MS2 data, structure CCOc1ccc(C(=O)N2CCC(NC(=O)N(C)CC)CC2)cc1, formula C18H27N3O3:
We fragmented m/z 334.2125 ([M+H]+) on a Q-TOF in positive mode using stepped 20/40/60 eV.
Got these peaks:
-----
93.034 ... 15.5% C6H5O+
121.029 ... 79.9% C7H5O2+
149.061 ... 100.0% C9H9O2+
275.140 ... 37.8% C15H19N2O3+
334.214 ... 4.5% C18H28N3O3+
-----
CCS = 185.8
